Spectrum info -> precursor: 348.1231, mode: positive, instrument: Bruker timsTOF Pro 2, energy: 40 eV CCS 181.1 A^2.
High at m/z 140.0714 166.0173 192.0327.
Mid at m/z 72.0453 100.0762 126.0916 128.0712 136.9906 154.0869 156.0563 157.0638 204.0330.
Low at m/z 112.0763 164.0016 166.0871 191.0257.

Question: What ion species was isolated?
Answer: [M+H]+
Question: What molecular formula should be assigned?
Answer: C16H18ClN5O2
Question: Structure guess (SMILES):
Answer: CN(C)C(=O)C1CC(=O)N(C2CN(c3ccc(Cl)c(C#N)n3)C2)C1
